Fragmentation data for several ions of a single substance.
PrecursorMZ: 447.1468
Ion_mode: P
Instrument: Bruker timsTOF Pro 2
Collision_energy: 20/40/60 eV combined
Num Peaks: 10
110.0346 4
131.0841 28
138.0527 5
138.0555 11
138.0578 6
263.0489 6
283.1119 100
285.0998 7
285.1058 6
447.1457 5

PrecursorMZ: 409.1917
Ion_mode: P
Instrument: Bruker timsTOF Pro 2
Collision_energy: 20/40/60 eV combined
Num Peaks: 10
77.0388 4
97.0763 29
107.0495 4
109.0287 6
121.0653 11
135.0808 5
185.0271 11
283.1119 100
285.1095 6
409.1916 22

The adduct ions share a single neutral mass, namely 408.1836 from 447.1468 as [M+K]+, 408.1844 from 409.1917 as [M+H]+.
FORMULA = C19H28N4O4S
FRAGMENTS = from the [M+H]+ precursor, 283.1119 C13H19N2O3S+; 185.0271 C8H9O3S+; 121.0653 C8H9O+; 107.0495 C7H7O+; 97.0763 C5H9N2+
SMILES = CCOc1ccc(S(=O)(=O)N2CCN(Cc3noc(C(C)(C)C)n3)CC2)cc1
